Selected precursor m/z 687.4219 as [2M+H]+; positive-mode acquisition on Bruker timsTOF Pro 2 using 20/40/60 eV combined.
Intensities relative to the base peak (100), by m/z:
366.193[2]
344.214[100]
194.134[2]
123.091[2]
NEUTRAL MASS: 343.2060
FORMULA: C20H26FN3O
SMILES: c1(CC2CCN(C(=O)Cc3c(C)nn(C)c3C)CC2)ccc(F)cc1
